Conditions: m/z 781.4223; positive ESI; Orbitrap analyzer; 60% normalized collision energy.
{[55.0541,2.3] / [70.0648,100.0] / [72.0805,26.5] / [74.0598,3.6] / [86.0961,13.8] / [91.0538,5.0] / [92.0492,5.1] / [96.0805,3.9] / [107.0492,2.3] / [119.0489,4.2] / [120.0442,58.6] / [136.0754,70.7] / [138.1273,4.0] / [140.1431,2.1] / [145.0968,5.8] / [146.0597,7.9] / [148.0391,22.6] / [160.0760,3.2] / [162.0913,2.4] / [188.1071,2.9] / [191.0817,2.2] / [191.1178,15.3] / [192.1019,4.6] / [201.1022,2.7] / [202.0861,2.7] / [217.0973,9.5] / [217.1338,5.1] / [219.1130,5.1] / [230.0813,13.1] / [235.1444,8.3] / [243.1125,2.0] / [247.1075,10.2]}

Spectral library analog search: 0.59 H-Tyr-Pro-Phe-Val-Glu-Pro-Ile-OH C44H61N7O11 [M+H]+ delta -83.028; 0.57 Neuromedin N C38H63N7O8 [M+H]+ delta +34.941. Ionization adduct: [M+NH4]+. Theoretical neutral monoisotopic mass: 763.3905. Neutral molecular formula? C39H53N7O9. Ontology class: Amino acids, peptides, and analogues. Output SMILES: C1(=O)NC(C(C)CC)C(=O)NC(C(C)O)C(=O)NC(C)C(=O)NC(Cc2ccc(O)cc2)C(=O)Nc2ccccc2C(=O)NC(C(C)C)C(=O)N2CCCC12.
